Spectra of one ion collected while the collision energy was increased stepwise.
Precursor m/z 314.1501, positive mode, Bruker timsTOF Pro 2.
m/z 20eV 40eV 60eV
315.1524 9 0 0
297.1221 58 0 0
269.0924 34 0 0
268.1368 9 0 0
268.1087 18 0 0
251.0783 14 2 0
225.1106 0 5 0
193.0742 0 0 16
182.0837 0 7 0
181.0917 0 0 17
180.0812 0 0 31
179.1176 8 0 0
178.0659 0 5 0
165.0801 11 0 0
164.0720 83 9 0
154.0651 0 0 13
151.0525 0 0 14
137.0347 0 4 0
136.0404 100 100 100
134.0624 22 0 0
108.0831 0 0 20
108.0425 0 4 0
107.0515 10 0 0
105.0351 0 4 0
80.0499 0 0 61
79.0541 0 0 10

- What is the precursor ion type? [M+H]+
- Formula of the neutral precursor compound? C17H19N3O3
- Output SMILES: CCOc1nc(C)ccc1C(=O)Nc1cc(C(N)=O)ccc1C
- Name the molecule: N-(5-carbamoyl-2-methylphenyl)-2-ethoxy-6-methylpyridine-3-carboxamide
